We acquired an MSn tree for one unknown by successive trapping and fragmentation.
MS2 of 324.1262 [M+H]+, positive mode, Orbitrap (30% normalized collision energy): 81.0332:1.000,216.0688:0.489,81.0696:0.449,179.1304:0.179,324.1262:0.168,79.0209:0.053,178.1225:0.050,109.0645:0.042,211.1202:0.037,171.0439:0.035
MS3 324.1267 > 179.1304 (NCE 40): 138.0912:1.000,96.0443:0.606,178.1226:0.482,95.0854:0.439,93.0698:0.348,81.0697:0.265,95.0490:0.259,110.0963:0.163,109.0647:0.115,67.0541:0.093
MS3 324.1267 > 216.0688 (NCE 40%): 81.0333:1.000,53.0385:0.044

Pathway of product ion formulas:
C16H22NO4S+ -(C5H5O3S)-> C11H17NO+
C16H22NO4S+ -(C7H8O)-> C9H14NO3S+
- Neutral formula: C16H21NO4S
- In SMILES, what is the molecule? O=C(C1CC=CCC1)N1CCC(S(=O)(=O)Cc2ccco2)C1
